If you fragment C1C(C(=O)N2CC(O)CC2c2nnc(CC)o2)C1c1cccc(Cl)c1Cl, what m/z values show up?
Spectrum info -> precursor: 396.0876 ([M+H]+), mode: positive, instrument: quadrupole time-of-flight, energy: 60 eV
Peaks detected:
68.050 2 C4H6N+
86.061 10 C4H8NO+
115.055 25 C9H7+
143.050 5 C10H7O+
149.016 9 C9H6Cl+
150.023 9 C9H7Cl+
178.019 100
